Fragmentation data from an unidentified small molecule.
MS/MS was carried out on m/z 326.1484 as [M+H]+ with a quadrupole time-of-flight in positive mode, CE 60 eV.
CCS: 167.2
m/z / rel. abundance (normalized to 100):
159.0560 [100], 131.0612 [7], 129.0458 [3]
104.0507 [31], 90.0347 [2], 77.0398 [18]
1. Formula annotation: C16H18F3N3O
2. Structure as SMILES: Cn1nc(C(=O)N2CCCCCC2C(F)(F)F)c2ccccc21
